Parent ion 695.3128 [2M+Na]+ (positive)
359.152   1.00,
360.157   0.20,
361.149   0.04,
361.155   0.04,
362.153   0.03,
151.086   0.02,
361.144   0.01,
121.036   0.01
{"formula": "C16H24N4O2S", "groups": "amide, urea, pyrrolidine, thiazole", "name": "3-acetamido-N-[2-(4,5,6,7-tetrahydro-1,3-benzothiazol-2-yl)ethyl]pyrrolidine-1-carboxamide", "smiles": "CC(=O)NC1CCN(C(=O)NCCc2nc3c(s2)CCCC3)C1", "instrument": "Bruker timsTOF Pro 2", "collision_energy": "20/40/60 eV combined"}
